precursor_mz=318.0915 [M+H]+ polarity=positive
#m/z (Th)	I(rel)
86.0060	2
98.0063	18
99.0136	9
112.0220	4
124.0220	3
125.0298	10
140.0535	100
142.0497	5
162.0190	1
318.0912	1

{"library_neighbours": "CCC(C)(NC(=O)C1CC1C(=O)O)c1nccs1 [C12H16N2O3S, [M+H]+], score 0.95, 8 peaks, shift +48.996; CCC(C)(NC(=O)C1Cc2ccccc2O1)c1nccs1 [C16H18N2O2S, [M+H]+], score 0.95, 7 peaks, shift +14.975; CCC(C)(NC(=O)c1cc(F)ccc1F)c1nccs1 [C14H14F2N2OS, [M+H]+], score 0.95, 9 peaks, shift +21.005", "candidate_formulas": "C15H12F5NO (+1.0 ppm), C7H17ClFN7O2S (+1.7 ppm), C15H15N3O3S (+2.6 ppm), C13H20NO4PS (-2.7 ppm), C13H17FNO5P (+4.4 ppm); 59 CHNOPSFCl formulas within 10 ppm", "formula": "C15H15N3O3S", "fragments": "140.0535 C7H10NS+; 125.0298 C6H7NS+; 124.0220 C6H6NS+; 112.0220 C5H6NS+", "smiles": "CCC(C)(NC(=O)c1cc(-c2ccco2)on1)c1nccs1", "instrument": "Bruker timsTOF Pro 2", "collision_energy": "stepped 20/40/60 eV", "ccs": "173.6"}
